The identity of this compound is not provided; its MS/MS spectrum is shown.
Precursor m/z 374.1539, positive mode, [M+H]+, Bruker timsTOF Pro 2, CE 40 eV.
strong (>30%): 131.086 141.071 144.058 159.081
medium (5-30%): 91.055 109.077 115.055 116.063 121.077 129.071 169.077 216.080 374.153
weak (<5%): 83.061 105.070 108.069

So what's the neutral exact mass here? 373.1460. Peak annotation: 159.081 C11H11O+, 144.058 C5H10N3S+, 141.071 C11H9+, 131.086 C10H11+, 109.077 C6H9N2+. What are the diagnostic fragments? 91.055 = benzyl/tropylium. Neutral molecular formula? C19H23N3O3S. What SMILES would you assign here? Cc1ccccc1C1CC1C(=O)N1CCS(=O)(=O)CC1c1cnn(C)c1. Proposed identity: 3-(1-methyl-1H-pyrazol-4-yl)-4-[2-(2-methylphenyl)cyclopropanecarbonyl]-1lambda6-thiomorpholine-1,1-dione.
